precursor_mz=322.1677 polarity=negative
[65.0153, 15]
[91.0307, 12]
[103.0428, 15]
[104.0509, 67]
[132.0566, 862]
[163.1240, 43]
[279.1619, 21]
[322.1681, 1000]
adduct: [M-H]-
candidate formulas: C15H30FNOS2 (-1.0 ppm), C18H21N5O (+1.1 ppm), C15H31ClNO2P (-9.6 ppm); 22 CHNOPSFCl formulas within 10 ppm
formula: C18H21N5O
fragments: 163.1240 C10H15N2-; 132.0566 C7H6N3-; 104.0509 C7H6N-
smiles: c1(C(=O)Nc2ccc(CCC(C)C)cn2)cn2nccc2nc1C
instrument: Bruker timsTOF Pro 2
collision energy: stepped 20/40/60 eV
ccs: 189.7
